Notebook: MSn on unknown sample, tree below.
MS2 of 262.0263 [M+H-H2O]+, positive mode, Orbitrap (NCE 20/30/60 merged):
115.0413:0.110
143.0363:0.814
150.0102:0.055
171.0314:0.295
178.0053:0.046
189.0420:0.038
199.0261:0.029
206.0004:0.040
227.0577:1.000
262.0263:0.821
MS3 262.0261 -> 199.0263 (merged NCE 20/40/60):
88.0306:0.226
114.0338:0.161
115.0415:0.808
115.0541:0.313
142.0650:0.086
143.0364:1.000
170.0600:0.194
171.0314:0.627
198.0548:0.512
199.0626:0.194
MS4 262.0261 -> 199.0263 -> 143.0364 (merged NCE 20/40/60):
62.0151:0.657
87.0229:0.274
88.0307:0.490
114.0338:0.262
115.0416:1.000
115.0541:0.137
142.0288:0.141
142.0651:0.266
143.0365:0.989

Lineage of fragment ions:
C13H9ClNO3+ -(C2H4Cl)-> C11H5NO3+ -(C2O2)-> C9H5NO+
FORMULA	C13H10ClNO4
SMILES	c1(Cl)cc(-c2c[nH]cc2C(=O)O)cc2c1OCCO2
